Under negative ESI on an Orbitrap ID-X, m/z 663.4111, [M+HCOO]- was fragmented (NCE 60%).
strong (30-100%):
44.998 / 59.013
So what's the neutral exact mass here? 618.4132. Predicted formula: C36H58O8. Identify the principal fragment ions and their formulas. 59.013 C2H3O2-; 44.998 CHO2-. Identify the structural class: Lipids and lipid-like molecules / Prenol lipids. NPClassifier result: Terpenoids; Triterpenoids. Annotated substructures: alcohol, glycoside. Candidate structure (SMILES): CC1OC(OC2CCC3(C)C(CCC4(C)C3C=CC35OCC6(CCC(C)(C)CC63)C(O)CC45C)C2(C)CO)C(O)C(O)C1O.
